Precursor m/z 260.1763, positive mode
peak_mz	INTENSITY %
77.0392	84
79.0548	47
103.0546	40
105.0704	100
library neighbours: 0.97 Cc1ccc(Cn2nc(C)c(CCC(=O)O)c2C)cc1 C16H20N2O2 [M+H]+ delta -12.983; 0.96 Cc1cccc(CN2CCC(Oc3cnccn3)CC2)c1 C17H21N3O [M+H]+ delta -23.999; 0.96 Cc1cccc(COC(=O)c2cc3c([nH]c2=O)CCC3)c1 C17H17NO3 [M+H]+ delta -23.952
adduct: [M+H]+
candidate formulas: C15H21N3O (+2.2 ppm), C10H21F4N3 (+7.2 ppm), C8H18FN9 (+8.1 ppm); 6 CHNOPSFCl formulas within 10 ppm
formula: C15H21N3O
precursor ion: C15H22N3O+
fragments: 105.0704 C8H9+, 103.0546 C8H7+, 79.0548 C6H7+, 77.0392 C6H5+
smiles: CCc1nc(CN(CC)Cc2ccccc2C)no1
instrument: Bruker timsTOF Pro 2
collision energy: 60 eV
ccs: 161.0
